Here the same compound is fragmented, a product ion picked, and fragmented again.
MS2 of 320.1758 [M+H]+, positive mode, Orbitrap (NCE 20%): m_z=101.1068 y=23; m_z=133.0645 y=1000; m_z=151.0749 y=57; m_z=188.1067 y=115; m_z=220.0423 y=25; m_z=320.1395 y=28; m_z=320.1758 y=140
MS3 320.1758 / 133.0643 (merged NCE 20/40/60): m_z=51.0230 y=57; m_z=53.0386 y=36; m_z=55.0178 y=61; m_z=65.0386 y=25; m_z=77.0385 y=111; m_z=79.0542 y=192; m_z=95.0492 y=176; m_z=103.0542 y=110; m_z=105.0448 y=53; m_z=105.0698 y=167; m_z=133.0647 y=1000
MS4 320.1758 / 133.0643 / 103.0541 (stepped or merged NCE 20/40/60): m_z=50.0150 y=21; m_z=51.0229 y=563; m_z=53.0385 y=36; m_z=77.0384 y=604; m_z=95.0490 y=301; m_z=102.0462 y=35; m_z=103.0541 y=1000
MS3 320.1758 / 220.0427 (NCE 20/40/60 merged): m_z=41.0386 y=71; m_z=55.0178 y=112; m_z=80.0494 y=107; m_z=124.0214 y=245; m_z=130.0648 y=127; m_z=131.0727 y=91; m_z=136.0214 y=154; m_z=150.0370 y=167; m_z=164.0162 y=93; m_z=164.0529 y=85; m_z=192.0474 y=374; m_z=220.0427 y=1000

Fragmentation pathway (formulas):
C20H22N3O+, minus C11H13N3 gives C9H9O+, minus CH2O gives C8H7+
MolecularFormula: C20H21N3O
SMILES: Cc1nc2ccccc2n1C1CN(Cc2ccc3c(c2)CCO3)C1
